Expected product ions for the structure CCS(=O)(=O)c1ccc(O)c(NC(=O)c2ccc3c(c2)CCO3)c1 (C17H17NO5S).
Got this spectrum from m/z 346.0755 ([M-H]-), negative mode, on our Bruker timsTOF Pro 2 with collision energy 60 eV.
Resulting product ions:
m/z Int. label
106.029 4 C6H4NO-
107.037 54
108.021 59
118.043 74 C8H6O-
119.050 9 C8H7O-
122.026 4
133.017 44 C7H3NO2-
134.025 100 C7H4NO2-
144.046 24 C9H6NO-
146.037 7 C9H6O2-
162.056 2 C9H8NO2-
207.031 6
207.069 11
209.062 3 C14H9O2-
212.072 30 C13H10NO2-
224.072 11 C14H10NO2-
234.055 20 C15H8NO2-
235.063 53
252.067 34 C15H10NO3-
253.074 26 C15H11NO3-
